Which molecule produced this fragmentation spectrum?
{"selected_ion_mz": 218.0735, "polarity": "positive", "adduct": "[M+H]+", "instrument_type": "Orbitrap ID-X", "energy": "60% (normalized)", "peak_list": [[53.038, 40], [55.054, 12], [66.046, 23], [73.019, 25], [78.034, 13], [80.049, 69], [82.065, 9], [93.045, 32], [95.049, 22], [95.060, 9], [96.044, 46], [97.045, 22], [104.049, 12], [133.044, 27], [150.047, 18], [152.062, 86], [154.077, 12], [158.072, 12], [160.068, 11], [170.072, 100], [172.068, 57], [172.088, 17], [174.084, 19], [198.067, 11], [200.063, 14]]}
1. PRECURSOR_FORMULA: C8H10F2N3O2+
2. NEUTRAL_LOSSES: CH2O2 (formic acid (or H2O + CO)) to 172.068
3. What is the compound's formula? C8H9F2N3O2
4. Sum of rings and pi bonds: 5
5. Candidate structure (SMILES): O=C(O)C1CCc2nnc(C(F)F)n2C1
